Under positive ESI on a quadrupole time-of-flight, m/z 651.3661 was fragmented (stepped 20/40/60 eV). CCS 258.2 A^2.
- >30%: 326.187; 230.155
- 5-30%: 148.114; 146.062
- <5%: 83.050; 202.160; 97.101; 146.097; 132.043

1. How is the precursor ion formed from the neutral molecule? [2M+H]+
2. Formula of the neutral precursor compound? C19H23N3O2
3. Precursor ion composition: C38H47N6O4+
4. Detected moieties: amide, benzene ring, pyrimidine
5. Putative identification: 2,2,3,3-tetramethyl-N-{3-[(2-oxo-1,2-dihydropyrimidin-1-yl)methyl]phenyl}cyclopropane-1-carboxamide
6. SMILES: CC1(C)C(C(=O)Nc2cccc(Cn3cccnc3=O)c2)C1(C)C
